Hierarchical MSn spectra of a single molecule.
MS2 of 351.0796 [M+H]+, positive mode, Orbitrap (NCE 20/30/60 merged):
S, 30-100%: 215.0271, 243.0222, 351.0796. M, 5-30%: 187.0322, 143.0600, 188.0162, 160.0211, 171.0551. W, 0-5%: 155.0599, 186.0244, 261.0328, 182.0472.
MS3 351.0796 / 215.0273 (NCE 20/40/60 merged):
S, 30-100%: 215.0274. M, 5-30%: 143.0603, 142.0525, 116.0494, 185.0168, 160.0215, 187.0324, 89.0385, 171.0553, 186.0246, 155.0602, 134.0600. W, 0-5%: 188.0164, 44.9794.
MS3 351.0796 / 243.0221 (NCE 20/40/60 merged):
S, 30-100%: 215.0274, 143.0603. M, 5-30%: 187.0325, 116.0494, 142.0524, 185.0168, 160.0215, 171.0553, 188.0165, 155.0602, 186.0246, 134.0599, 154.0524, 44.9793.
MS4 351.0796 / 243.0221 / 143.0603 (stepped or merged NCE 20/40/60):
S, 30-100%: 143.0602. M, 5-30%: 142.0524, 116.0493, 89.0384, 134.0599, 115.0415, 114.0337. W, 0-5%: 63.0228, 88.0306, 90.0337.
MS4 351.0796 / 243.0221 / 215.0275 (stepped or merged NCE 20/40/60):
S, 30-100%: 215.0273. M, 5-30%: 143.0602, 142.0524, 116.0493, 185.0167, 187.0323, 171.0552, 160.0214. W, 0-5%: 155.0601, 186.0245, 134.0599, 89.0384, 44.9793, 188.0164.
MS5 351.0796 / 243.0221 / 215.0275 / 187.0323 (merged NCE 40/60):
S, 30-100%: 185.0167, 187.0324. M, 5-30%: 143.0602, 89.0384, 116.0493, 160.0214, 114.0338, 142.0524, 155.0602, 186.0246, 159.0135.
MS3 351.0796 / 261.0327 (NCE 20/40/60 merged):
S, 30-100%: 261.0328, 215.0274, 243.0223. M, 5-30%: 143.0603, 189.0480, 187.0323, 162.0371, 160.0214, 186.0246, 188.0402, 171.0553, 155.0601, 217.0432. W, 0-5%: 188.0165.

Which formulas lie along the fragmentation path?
C19H15N2O3S+, minus C8H8O2 gives C11H7N2OS+
C19H15N2O3S+, minus C7H8O gives C12H7N2O2S+, minus CO gives C11H7N2OS+, minus CO gives C10H7N2S+
C19H15N2O3S+, minus C7H6 gives C12H9N2O3S+
formula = C19H14N2O3S
name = 3-methylphenyl 3-amino-6-(2-furyl)thieno[2,3-b]pyridine-2-carboxylate
smiles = c1ccoc1-c1ccc2c(N)c(C(=O)Oc3cccc(C)c3)sc2n1
